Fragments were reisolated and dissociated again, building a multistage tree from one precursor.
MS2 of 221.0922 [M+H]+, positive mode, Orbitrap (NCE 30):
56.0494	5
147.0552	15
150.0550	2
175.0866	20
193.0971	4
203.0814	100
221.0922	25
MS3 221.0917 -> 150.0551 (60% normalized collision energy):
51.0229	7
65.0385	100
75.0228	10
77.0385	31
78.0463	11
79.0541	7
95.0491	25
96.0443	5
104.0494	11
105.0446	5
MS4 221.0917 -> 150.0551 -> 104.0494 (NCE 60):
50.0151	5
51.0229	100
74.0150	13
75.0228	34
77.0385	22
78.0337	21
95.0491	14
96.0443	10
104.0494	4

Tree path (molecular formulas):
C11H13N2O3+ -(C3H5NO)-> C8H8NO2+ -(CH2O2)-> C7H6N+
{"formula": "C11H12N2O3", "smiles": "C1(=O)NCCCN1c1cccc(C(=O)O)c1"}
